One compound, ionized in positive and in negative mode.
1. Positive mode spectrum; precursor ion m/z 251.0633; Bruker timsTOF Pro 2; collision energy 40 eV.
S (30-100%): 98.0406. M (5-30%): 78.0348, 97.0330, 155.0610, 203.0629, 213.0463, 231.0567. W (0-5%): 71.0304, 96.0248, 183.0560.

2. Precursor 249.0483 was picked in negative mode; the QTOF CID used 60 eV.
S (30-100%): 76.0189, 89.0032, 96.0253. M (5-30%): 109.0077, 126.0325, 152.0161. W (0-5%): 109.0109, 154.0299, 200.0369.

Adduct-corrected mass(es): 250.0560 from 251.0633 as [M+H]+; 250.0556 from 249.0483 as [M-H]-.
formula	C12H8F2N2O2
fragments	from the [M+H]+ precursor, 231.0567 C12H8FN2O2+; 213.0463 C12H6FN2O+; 96.0248 C5H3FN+
smiles	n1ccc(C(=O)Nc2cc(O)cc(F)c2)c(F)c1
